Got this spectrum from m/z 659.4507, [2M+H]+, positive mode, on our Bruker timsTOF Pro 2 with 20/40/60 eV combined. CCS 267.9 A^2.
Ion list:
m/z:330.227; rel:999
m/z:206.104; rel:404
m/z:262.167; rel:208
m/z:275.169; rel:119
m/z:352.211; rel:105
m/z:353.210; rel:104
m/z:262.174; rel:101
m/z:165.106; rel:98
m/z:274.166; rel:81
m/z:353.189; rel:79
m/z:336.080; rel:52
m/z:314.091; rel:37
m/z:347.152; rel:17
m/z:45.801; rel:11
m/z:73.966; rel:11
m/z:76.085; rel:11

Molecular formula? C18H27N5O
Peak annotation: 330.227 C18H28N5O+; 274.166 C14H20N5O+; 262.167 C13H20N5O+; 206.104 C9H12N5O+
Does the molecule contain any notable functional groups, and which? amide, pyrazole
Best-matching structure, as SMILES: Cc1c(NC(=O)c2cnn(C(C)(C)C)c2C)cnn1C1CCCC1
